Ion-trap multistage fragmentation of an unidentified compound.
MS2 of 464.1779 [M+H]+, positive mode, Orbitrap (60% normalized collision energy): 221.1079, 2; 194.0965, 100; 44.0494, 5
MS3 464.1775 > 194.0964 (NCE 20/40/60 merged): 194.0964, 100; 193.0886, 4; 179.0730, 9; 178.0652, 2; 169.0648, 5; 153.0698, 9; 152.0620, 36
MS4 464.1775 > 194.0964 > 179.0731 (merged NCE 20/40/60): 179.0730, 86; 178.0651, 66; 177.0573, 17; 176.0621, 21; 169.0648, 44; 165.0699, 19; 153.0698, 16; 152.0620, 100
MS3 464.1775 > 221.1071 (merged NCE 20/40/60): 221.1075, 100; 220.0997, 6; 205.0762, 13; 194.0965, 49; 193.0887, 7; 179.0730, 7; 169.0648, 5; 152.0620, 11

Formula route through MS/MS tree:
C26H24F2N3O3+ -(C12H12F2N2O3)-> C14H12N+ -(CH3)-> C13H9N+
C26H24F2N3O3+ -(C11H11F2NO3)-> C15H13N2+
1. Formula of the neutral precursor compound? C26H23F2N3O3
2. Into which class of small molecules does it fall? Amino acids, peptides, and analogues
3. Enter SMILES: CC(NC(=O)Cc1cc(F)cc(F)c1)C(=O)NC1C(=O)N(C)c2ccccc2-c2ccccc21
